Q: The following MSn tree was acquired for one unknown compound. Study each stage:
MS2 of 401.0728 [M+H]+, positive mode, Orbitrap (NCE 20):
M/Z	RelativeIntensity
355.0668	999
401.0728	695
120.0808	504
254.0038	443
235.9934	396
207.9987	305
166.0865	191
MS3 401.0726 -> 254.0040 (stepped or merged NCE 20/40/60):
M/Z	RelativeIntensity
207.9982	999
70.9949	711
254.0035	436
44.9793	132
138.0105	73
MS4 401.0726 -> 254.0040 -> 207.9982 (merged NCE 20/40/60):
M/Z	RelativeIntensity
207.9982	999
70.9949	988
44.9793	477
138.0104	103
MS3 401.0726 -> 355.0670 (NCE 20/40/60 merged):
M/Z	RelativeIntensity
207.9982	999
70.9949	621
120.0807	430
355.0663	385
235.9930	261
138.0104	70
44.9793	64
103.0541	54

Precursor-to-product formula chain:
C20H18ClN2O3S+ -(CH2O2)-> C19H16ClN2OS+
Which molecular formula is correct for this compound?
C20H17ClN2O3S
Can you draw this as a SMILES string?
O=C(Cc1csc(-c2ccc(Cl)cc2)n1)NC(Cc1ccccc1)C(=O)O
